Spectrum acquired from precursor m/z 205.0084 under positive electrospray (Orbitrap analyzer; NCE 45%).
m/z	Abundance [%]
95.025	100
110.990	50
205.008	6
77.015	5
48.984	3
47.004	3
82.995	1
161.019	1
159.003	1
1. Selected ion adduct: [M+H]+
2. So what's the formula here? C7H9O3PS
3. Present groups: carboxylic acid; thiophene
4. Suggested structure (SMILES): CP(C)(=O)c1csc(C(=O)O)c1
5. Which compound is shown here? 4-(Dimethylphosphoryl)thiophene-2-carboxylic acid
